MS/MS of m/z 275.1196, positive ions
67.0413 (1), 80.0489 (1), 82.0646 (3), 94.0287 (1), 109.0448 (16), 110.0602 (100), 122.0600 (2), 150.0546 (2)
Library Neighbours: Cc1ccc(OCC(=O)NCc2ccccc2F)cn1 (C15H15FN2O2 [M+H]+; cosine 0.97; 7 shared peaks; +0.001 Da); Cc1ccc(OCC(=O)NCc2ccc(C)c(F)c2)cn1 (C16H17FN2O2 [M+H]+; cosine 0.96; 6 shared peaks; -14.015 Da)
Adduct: [M+H]+
Candidate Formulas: C15H15FN2O2 (+2.1 ppm), C13H20FO3P (-4.0 ppm), C18H14N2O (+6.2 ppm), C8H20F2N4S2 (+9.4 ppm); 24 CHNOPSFCl formulas within 10 ppm
Formula: C15H15FN2O2
Diagnostic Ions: 109.0448 = fluorobenzyl
Groups: amide, benzene ring, pyridine, aryl fluoride
Smiles: Cc1ccc(OCC(=O)NCc2ccc(F)cc2)cn1
Instrument: Bruker timsTOF Pro 2
Collision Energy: 40 eV
Ccs: 161.8
